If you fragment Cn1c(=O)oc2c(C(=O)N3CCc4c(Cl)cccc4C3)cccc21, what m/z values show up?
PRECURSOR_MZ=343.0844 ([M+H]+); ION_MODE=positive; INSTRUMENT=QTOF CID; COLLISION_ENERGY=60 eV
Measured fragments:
65.040|6
92.050|21 "C6H6N+"
93.034|8
115.055|4 "C9H7+"
116.063|5 "C9H8+"
120.045|100 "C7H6NO+"
148.040|16 "C8H6NO2+"
161.012|3
176.035|36 "C9H6NO3+"
